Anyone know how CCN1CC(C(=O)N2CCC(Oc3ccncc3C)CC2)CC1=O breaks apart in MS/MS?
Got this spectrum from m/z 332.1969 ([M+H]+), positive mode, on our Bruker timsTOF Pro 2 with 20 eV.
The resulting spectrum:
[110.061,0.79]
[166.087,0.02]
[223.145,1.00]
[249.124,0.26]
[332.198,0.70]
Ion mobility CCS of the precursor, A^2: 172.4
